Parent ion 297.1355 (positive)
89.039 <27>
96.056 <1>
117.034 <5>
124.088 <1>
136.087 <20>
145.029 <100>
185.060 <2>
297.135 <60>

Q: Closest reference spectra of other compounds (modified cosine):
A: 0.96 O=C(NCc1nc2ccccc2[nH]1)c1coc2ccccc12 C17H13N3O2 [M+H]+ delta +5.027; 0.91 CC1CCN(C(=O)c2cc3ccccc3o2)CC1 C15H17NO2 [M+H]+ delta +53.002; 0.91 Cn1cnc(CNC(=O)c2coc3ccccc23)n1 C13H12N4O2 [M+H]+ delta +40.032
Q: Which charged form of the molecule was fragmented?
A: [M+H]+
Q: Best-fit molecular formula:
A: C16H16N4O2
Q: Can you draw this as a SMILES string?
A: C1CC1n1c(C)nnc1CNC(=O)c1coc2ccccc12
Q: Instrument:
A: Bruker timsTOF Pro 2
Q: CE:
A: stepped 20/40/60 eV
Q: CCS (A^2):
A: 171.6
